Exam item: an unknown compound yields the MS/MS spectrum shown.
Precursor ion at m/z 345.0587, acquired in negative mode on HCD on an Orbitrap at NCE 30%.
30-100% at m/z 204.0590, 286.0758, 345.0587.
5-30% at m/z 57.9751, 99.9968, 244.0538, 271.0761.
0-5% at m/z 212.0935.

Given [M-H]-, one obtains M = 345.0587 + 1.0073 = 346.0660 Da.
Taking C14H14N6OS2 from the 58 candidates at 5 ppm (-3.1 ppm error, RDBE 11).
Interpreting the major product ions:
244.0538 C12H10N3OS-, loss of C2H3N3S
204.0590 C10H10N3S-, loss of C4H3N3OS
99.9968 C2H2N3S-, loss of C12H11N3OS
57.9751 CNS-, loss of C13H13N5OS
Bond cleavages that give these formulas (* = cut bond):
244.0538 *C(=O)CSc1nnc(Cc2ccccc2)n1C
204.0590 *Sc1nnc(Cc2ccccc2)n1C
99.9968 *Nc1nncs1
The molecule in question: 2-[(5-benzyl-4-methyl-4H-1,2,4-triazol-3-yl)sulfanyl]-N-(1,3,4-thiadiazol-2-yl)acetamide (C14H14N6OS2), SMILES C(c1ccccc1)c1nnc(SCC(=O)Nc2nncs2)n1C.
